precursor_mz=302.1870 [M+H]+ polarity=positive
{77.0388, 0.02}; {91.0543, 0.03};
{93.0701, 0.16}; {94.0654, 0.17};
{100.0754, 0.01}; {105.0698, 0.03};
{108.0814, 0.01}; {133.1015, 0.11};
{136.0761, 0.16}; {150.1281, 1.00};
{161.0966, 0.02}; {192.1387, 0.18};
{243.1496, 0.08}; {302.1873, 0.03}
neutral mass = 301.1790
formula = C17H23N3O2
groups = amide
name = N-[3-(3-cyclopropyl-1,2,4-oxadiazol-5-yl)adamantan-1-yl]acetamide
smiles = CC(=O)NC12CC3CC(C1)CC(c1nc(C4CC4)no1)(C3)C2
instrument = Bruker timsTOF Pro 2
collision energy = 40 eV
ccs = 175.6
